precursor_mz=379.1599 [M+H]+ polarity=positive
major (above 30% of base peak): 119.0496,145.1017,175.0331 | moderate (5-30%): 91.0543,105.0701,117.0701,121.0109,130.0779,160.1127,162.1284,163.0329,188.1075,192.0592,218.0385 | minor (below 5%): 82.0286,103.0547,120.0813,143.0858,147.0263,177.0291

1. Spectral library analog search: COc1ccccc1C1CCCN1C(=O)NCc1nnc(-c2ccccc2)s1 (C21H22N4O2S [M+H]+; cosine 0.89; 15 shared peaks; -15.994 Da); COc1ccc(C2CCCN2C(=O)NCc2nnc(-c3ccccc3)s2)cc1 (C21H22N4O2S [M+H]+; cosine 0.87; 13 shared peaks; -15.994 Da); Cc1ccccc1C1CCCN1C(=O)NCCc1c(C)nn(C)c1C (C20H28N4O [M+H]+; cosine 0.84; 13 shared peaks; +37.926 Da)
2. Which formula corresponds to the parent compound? C21H22N4OS
3. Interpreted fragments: 218.0385 C10H8N3OS+, 192.0592 C9H10N3S+, 175.0331 C9H7N2S+, 163.0329 C8H7N2S+, 145.1017 C11H13+
4. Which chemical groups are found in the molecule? urea, benzene ring, pyrrolidine
5. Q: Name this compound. 2-(3-methylphenyl)-N-[(5-phenyl-1,3,4-thiadiazol-2-yl)methyl]pyrrolidine-1-carboxamide
6. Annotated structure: c1cccc(-c2nnc(CNC(=O)N3CCCC3c3cccc(C)c3)s2)c1
7. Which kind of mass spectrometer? Bruker timsTOF Pro 2
8. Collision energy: 40 eV
9. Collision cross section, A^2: 195.2
